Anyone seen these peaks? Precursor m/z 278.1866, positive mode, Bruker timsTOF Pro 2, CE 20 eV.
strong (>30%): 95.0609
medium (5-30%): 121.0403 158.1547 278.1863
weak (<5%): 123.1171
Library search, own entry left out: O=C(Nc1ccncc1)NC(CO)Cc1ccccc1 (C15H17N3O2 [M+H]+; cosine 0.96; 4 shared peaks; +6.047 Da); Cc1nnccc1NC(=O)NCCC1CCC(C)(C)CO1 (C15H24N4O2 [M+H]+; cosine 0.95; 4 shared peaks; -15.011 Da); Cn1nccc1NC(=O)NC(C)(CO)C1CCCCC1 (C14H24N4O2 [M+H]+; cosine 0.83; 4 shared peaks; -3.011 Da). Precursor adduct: [M+H]+. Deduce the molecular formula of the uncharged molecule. C15H23N3O2. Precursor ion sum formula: C15H24N3O2+. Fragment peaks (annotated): 158.1547 C9H20NO+; 121.0403 C6H5N2O+; 95.0609 C5H7N2+. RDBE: 6. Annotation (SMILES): CC(CO)(NC(=O)Nc1ccncc1)C1CCCCC1. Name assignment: 1-(2-cyclohexyl-1-hydroxypropan-2-yl)-3-(pyridin-4-yl)urea.
